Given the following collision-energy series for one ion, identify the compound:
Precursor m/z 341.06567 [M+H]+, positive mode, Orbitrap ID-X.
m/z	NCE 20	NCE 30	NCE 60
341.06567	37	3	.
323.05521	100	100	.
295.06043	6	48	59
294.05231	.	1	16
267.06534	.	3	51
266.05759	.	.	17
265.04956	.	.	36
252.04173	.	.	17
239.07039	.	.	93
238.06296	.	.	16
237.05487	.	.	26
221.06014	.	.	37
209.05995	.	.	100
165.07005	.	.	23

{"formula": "C18H12O7", "smiles": "COc1c2c(cc3oc4cccc(O)c4c(=O)c13)OC1OC=CC21O", "name": "Austocystin I"}
